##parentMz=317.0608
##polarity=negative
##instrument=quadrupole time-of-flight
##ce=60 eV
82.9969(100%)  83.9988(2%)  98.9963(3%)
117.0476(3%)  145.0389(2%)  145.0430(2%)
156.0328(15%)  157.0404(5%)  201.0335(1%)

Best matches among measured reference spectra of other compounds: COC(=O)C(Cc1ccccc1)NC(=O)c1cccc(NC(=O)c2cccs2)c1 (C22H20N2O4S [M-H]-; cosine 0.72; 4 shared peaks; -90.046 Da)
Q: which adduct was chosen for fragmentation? [M-H]-
Which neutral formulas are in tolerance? C14H12FN4O2P (-0.4 ppm), C9H20Cl2N4O2S (-1.0 ppm), C15H14N2O4S (+2.0 ppm), C11H21F2O2PS2 (-2.5 ppm), C15H14F4OS (-6.5 ppm); 77 CHNOPSFCl formulas within 10 ppm
What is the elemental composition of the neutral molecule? C15H14N2O4S
Precursor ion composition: C15H13N2O4S-
Structural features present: ester, amide, methoxy, benzene ring, thiophene
SMILES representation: C(=O)(NCC(=O)OC)c1cccc(NC(=O)c2cccs2)c1
